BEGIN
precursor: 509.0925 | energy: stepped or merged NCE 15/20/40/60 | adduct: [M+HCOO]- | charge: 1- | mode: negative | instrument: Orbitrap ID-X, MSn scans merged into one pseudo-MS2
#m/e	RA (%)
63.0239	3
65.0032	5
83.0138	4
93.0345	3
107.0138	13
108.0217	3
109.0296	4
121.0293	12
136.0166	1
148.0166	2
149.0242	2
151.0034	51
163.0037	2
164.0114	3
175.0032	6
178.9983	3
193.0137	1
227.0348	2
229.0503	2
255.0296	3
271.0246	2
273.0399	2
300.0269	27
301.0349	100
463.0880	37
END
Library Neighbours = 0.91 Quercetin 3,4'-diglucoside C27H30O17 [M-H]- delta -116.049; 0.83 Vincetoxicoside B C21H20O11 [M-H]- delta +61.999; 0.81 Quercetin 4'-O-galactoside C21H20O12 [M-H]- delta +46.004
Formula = C21H20O12
Precursor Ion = C22H21O14-
Fragments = 463.0880 C21H19O12-; 301.0349 C15H9O7-; 300.0269 C15H8O7-; 151.0034 C7H3O4-; 107.0138 C6H3O2-
Class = Phenylpropanoids and polyketides > Flavonoids
Np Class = Shikimates and Phenylpropanoids; Flavonoids
Name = Quercimeritrin
Smiles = O=c1c(O)c(-c2ccc(O)c(O)c2)oc2cc(OC3OC(CO)C(O)C(O)C3O)cc(O)c12
Reported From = Salix purpurea, Salix pentandroides, Salix caprea, Punica granatum and 37 more
